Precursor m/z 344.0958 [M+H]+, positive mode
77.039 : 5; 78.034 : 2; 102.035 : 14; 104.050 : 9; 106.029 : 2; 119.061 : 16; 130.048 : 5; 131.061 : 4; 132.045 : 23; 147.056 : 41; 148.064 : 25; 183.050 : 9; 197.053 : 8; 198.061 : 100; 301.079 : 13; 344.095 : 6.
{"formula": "C16H11F2N5O2", "fragments": "77.039 C6H5+", "diagnostic_ions": "77.039 = phenyl", "smiles": "N#Cc1ccccc1OCc1nnnn1-c1ccc(OC(F)F)cc1", "instrument": "Bruker timsTOF Pro 2", "collision_energy": "stepped 20/40/60 eV", "ccs": "175.5"}
